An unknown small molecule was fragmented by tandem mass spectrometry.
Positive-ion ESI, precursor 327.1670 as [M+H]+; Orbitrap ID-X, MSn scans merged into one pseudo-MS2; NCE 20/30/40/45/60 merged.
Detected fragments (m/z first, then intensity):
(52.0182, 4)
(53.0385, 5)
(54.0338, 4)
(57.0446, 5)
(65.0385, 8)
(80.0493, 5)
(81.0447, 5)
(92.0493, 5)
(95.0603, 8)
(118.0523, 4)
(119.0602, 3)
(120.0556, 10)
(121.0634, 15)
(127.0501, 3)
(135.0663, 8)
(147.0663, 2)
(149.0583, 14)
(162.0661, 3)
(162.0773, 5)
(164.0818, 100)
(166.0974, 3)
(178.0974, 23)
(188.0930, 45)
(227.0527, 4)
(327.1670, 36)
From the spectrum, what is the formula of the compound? C15H18N8O
Proposed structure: Cc1nnc2ccc(N3CC(N(C)c4nccn(C)c4=O)C3)nn12
